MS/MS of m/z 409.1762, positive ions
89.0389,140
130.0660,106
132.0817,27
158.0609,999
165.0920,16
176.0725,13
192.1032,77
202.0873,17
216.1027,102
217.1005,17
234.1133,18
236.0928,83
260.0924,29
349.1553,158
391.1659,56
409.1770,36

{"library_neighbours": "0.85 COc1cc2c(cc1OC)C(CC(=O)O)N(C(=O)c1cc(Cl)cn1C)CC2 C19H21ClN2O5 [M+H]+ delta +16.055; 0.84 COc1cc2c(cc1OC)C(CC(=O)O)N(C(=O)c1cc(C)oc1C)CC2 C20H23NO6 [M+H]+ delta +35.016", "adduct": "[M+H]+", "formula": "C23H24N2O5", "fragments": "349.1553 C21H21N2O3+, 158.0609 C10H8NO+, 89.0389 C7H5+", "neutral_losses": "C2H4O2 (acetic acid) to 349.1553", "smiles": "COc1cc2c(cc1OC)C(CC(=O)O)N(C(=O)c1cc3ccccc3n1C)CC2", "instrument": "Bruker timsTOF Pro 2", "collision_energy": "stepped 20/40/60 eV", "ccs": "203.2"}
